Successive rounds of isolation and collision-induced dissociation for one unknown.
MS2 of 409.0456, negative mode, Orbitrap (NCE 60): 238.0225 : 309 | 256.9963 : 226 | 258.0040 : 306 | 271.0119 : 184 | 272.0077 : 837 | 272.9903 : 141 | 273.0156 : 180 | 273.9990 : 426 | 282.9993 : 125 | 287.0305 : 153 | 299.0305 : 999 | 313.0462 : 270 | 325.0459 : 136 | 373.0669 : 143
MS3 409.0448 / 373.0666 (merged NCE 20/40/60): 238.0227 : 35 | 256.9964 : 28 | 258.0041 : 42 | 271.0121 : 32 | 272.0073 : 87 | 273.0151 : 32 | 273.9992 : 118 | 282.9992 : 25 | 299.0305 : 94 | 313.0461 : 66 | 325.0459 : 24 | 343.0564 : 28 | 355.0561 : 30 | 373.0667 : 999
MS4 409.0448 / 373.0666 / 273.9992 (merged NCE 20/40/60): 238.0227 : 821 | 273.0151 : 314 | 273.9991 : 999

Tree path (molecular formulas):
C15H14Cl2F3N4O2-, minus ClH gives C15H13ClF3N4O2-
adduct	[M+Cl]-
formula	C15H14ClF3N4O2
smiles	Cc1[nH]c2c(N3CCOC(CO)C3)c(C#N)c(C(F)(F)F)nc2c1Cl
